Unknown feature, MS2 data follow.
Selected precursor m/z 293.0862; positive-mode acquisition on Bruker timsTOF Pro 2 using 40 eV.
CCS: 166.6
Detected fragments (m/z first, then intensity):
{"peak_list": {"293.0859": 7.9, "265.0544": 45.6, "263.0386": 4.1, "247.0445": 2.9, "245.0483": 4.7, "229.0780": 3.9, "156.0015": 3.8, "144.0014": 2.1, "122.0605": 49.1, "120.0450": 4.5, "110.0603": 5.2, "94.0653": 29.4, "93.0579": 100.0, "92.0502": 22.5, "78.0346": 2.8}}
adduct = [M+H]+
neutral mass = 292.0779
precursor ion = C15H15ClFN2O+
fragments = 265.0544 C13H11ClFN2O+, 122.0605 C7H8NO+, 94.0653 C6H8N+
neutral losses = C2H4 (ethylene) to 265.0544
formula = C15H14ClFN2O
rdbe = 9
groups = amide; benzene ring; pyridine; aryl fluoride; aryl chloride
smiles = n1cc(C(=O)N(CC)c2ccc(Cl)cc2F)ccc1C
